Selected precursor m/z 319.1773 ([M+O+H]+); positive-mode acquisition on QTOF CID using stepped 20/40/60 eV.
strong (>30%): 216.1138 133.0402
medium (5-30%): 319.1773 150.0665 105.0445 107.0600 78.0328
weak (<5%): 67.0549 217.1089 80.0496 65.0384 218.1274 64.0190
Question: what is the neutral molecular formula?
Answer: C16H22N4O2
Question: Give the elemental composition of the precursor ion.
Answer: C16H23N4O3+
Question: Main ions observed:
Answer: 216.1138 C12H14N3O+; 150.0665 C7H8N3O+; 133.0402 C7H5N2O+
Question: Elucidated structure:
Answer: Cn1c(C#N)ccc1C(=O)NC1CCCC1N1CCC(O)C1
